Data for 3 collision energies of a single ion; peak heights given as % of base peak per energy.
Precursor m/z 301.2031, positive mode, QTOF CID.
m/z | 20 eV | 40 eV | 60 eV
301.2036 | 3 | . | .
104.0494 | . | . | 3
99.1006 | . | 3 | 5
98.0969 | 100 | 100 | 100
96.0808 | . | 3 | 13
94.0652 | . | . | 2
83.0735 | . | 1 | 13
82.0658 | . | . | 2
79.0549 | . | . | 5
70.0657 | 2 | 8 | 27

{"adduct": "[M+H]+", "formula": "C17H24N4O", "smiles": "CN1CCC(Oc2ccc(CNCc3ncc[nH]3)cc2)CC1", "name": "[(1H-imidazol-2-yl)methyl]({4-[(1-methylpiperidin-4-yl)oxy]phenyl}methyl)amine"}
